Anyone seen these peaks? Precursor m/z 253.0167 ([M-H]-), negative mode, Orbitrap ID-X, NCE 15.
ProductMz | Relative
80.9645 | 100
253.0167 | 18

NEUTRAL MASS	254.0249
CANDIDATE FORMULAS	C14H7ClN2O (-2.8 ppm), C7H4ClFN8 (+3.3 ppm), C11H10O5S (-3.6 ppm); 15 CHNOPSFCl formulas within 5 ppm
FORMULA	C11H10O5S
SMILES	CC1(S(=O)(=O)O)CC(=O)c2ccccc2C1=O
NAME	Menadione bisulfite
